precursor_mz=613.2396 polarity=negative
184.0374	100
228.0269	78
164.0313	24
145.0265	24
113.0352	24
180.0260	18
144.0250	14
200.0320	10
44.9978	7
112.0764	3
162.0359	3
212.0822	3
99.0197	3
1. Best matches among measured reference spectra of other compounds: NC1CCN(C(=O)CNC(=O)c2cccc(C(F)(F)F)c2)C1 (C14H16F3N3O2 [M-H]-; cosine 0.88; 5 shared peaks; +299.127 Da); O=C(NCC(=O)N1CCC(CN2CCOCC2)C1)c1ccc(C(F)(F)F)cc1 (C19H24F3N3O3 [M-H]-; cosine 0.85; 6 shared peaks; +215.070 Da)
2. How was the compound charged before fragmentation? [M+HCOO]-
3. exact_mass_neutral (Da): 568.2410
4. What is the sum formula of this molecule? C29H31F3N6O3
5. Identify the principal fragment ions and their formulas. 212.0822 C12H10N3O-; 162.0359 C9H5FNO-; 113.0352 C4H5N2O2-; 112.0764 C6H10NO-
6. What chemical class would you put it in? Benzenoids > Benzene and substituted derivatives > Benzoic acids and derivatives
7. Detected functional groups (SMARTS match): amide, alcohol, secondary amine, benzene ring, pyridine, pyrrolidine, pyrimidine
8. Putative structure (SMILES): C1CN(C(=O)CNC(=O)c2cccc(C(F)(F)F)c2)CC1NC1CCC(O)(c2ccc(-c3ncccn3)cn2)CC1
9. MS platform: Orbitrap ID-X
10. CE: NCE 60
